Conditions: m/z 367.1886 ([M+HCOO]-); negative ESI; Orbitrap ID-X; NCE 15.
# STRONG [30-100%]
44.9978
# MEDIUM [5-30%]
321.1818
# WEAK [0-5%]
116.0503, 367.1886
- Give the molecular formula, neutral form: C17H26N2O4
- Assigned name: 1-[(2-HYDROXY-3-METHOXYPROPYL)(2-HYDROXYETHYL)AMINO]-3-(1H-INDOL-1-YL)PROPAN-2-OL
- Canonical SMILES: C(C(O)Cn1ccc2ccccc21)N(CCO)CC(O)COC
